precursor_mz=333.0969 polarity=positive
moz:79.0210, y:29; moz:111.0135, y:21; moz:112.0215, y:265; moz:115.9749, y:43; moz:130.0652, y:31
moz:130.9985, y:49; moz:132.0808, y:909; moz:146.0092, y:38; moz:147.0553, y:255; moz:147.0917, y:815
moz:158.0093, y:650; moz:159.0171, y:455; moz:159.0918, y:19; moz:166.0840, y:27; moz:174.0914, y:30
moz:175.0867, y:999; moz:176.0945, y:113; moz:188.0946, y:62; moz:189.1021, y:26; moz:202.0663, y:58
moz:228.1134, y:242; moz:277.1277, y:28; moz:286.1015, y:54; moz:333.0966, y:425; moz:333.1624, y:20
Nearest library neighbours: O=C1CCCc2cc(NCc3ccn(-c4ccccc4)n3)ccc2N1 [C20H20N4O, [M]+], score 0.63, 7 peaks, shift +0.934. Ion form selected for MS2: [M]+. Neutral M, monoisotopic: 333.0970. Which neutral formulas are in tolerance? C18H14F3NO2 (-0.6 ppm), C16H19N3OS2 (+1.5 ppm), C11H14F3N7S (-2.7 ppm), C13H12FN7O3 (-3.4 ppm), C14H16N5O3P (-4.9 ppm); 36 CHNOPSFCl formulas within 5 ppm. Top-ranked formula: C16H19N3OS2. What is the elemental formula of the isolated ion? C16H19N3OS2+. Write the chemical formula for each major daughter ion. 175.0867 C10H11N2O+, 147.0917 C9H11N2+, 132.0808 C9H10N+. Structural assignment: CSCc1cnc(CNc2ccc3c(c2)CCCC(=O)N3)s1. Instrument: Orbitrap ID-X. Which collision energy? NCE 30%.
